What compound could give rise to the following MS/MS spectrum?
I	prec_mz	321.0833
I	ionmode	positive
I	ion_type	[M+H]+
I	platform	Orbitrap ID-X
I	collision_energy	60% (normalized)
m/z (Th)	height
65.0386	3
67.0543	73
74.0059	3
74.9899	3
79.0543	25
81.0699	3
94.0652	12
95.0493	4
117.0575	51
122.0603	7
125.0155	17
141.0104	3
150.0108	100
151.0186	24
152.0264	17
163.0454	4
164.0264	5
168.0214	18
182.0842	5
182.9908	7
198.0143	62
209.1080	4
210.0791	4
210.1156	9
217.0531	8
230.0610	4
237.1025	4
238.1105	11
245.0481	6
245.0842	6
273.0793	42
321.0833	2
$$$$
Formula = C16H17ClN2OS
Smiles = CSc1nc2c(c(=O)n1-c1cccc(Cl)c1C)CCCC2
Name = 3-(3-chloro-2-methylphenyl)-2-(methylsulfanyl)-3,4,5,6,7,8-hexahydroquinazolin-4-one
